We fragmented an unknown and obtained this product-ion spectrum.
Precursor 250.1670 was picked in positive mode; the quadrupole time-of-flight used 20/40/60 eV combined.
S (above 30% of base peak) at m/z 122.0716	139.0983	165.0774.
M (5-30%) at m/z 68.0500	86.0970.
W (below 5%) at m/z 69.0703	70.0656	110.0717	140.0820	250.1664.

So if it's [M+H]+, the molecule itself is 250.1670 - 1.0073 = 249.1597 Da.
6 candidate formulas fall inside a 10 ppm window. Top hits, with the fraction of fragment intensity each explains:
C12H19N5O +3.1 ppm, 100%
C10H24N3O2P -3.6 ppm, 61%
C12H27NS2 +4.9 ppm, 22%
C11H23NO5 +8.4 ppm, 22%
Going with C12H19N5O here - most fragments fit it, +3.1 ppm off, RDBE 6.
Explaining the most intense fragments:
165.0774 C7H9N4O+, loss of C5H11N
139.0983 C6H11N4+, loss of C6H9NO
122.0716 C6H8N3+, loss of C6H12N2O
110.0717 C5H8N3+, loss of C7H12N2O
86.0970 C5H12N+, loss of C7H8N4O
68.0500 C4H6N+, loss of C8H14N4O
Assigned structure CC1(C)CC1NC(=O)NCc1nc(C2CC2)n[nH]1; molecular formula C12H19N5O.
